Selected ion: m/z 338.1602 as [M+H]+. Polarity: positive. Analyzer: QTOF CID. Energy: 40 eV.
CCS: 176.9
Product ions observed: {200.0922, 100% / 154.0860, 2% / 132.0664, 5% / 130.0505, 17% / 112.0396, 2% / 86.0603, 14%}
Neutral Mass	337.1525
Precursor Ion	C17H24NO6+
Fragments	200.0922 C9H14NO4+; 130.0505 C5H8NO3+; 86.0603 C4H8NO+
Formula	C17H23NO6
Rdbe	7
Groups	carboxylic acid; amide; benzene ring; morpholine
Smiles	CCOc1ccccc1OCCCC(=O)N1CCOCC1C(=O)O
Name	4-[4-(2-ethoxyphenoxy)butanoyl]morpholine-3-carboxylic acid
